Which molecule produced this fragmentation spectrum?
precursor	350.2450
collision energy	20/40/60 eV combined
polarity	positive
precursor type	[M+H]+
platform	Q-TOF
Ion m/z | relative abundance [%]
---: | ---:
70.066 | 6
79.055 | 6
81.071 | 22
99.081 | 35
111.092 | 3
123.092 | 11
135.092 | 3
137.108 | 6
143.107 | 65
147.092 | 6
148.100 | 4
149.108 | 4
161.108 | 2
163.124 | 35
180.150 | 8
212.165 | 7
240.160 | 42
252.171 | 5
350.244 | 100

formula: C19H31N3O3
smiles: O(CC1CCCCO1)C(C)C(=O)N1CCCC1c1c(C)nn(C)c1C
